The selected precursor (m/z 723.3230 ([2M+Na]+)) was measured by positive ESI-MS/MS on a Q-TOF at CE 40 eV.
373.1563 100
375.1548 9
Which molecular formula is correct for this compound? C18H26N2O3S
